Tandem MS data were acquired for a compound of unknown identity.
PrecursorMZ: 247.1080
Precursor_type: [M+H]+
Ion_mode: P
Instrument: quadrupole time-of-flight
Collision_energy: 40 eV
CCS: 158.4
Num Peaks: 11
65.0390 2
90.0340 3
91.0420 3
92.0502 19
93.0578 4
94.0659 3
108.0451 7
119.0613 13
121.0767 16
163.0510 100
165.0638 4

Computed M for [M+H]+: 247.1080 - 1.0073 = 246.1007
16 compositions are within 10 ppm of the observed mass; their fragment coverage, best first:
C13H14N2O3 +1.1 ppm, 98%
C7H15N6O2P +5.3 ppm, 98%
C8H15ClN6O +4.6 ppm, 89%
Result: C13H14N2O3 (+1.1 ppm, RDBE 8). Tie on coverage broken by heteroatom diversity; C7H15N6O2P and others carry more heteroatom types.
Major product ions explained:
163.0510 C8H7N2O2+, loss of C5H8O
121.0767 C7H9N2+, loss of C6H6O3
119.0613 C7H7N2+, loss of C6H8O3
108.0451 C6H6NO+, loss of C7H9NO2
92.0502 C6H6N+, loss of C7H9NO3
Structure: C(=C)CCC(=O)Nc1ccc2c(c1)oc(=O)n2C (C13H14N2O3).
